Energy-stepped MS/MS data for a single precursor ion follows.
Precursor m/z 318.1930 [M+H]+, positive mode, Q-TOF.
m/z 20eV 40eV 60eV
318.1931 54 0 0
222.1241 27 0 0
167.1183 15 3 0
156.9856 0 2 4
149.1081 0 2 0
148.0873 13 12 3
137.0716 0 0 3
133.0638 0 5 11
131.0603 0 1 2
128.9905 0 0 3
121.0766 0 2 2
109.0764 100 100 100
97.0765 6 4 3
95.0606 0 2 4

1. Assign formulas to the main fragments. 222.1241 C11H16N3O2+; 167.1183 C9H15N2O+; 148.0873 C8H10N3+; 109.0764 C6H9N2+
2. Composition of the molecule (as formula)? C16H23N5O2
3. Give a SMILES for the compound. c1(C)c(CNC(=O)C2CCCOC2c2ccnn2C)cnn1C
